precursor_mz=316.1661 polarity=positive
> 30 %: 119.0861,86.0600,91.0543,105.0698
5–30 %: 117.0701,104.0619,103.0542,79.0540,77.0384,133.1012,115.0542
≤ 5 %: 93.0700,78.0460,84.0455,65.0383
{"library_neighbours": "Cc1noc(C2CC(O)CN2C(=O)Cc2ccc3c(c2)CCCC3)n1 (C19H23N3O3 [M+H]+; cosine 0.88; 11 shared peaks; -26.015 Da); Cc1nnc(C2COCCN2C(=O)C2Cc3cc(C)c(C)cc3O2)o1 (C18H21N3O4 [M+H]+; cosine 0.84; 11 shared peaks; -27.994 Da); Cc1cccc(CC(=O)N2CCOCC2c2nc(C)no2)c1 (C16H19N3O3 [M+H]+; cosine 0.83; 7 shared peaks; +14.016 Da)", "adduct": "[M+H]+", "neutral_mass": "315.1583", "formula": "C17H21N3O3", "fragments": "119.0861 C9H11+; 91.0543 C7H7+; 86.0600 C4H8NO+", "diagnostic_ions": "91.0543 = benzyl/tropylium; 77.0384 = phenyl", "smiles": "CCc1ccc(CCC(=O)N2CCOCC2c2ncon2)cc1", "instrument": "Bruker timsTOF Pro 2", "collision_energy": "60 eV", "ccs": "173.9"}
